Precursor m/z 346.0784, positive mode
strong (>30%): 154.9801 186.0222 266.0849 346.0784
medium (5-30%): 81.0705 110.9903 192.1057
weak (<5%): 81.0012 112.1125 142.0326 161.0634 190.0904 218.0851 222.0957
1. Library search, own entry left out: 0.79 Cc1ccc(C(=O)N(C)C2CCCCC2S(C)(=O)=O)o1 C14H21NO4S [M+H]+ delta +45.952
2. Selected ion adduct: [M+H]+
3. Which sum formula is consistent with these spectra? C14H19NO5S2
4. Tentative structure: CS(=O)(=O)C1CCCCC1N(C)C(=O)c1ccc(C(=O)O)s1
5. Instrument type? Bruker timsTOF Pro 2
6. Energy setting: 20 eV
7. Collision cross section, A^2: 174.1
